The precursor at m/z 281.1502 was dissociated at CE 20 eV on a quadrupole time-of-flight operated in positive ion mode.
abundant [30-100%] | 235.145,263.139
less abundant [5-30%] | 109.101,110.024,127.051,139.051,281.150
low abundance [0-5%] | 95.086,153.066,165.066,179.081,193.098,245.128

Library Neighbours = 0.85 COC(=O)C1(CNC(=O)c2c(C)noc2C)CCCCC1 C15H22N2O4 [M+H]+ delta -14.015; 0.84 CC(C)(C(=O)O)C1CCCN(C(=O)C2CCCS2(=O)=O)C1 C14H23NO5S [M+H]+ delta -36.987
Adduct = [M+H]+
Candidate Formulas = C11H21FN2O5 (-1.9 ppm), C14H20N2O4 (+2.2 ppm), C12H25O5P (-3.7 ppm), C12H25FN2S2 (-5.0 ppm), C15H21FN2S (+7.1 ppm); 19 CHNOPSFCl formulas within 10 ppm
Formula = C14H20N2O4
Precursor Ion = C14H21N2O4+
Fragments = 263.139 C14H19N2O3+; 235.145 C13H19N2O2+; 139.051 C6H7N2O2+; 127.051 C5H7N2O2+; 109.101 C8H13+
Neutral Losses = H2O (water) to 263.139, CH2O2 (formic acid (or H2O + CO)) to 235.145
Smiles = Cc1ocnc1C(=O)N1CCCC(C(C)(C)C(=O)O)C1
